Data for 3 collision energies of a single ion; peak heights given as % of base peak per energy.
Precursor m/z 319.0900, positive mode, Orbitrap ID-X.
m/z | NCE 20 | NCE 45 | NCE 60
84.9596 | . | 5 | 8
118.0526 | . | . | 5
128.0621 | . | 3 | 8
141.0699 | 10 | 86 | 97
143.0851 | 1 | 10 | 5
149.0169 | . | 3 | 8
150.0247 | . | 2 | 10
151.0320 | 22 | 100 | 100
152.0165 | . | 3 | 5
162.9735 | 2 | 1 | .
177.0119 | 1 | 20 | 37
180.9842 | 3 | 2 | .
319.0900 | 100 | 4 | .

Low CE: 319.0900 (C19H15N2OS+) most intense. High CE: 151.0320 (C7H7N2S+) most intense.
What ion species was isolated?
[M+H]+
What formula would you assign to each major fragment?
177.0119 C8H5N2OS+; 151.0320 C7H7N2S+; 141.0699 C11H9+
What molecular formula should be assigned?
C19H14N2OS
Structure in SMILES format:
O=C(Cc1cccc2ccccc12)Nc1ccc2scnc2c1
